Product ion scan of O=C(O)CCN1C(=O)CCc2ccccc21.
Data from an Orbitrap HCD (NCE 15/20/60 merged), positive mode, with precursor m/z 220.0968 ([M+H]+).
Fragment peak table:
Ion m/z      Abund
160.0753     100
132.0805     76
202.0860     75
117.0571     22
220.0966     12
55.0176      9
115.0540     7
130.0649     6
148.0754     6
105.0696     4
106.0649     3
131.0728     2
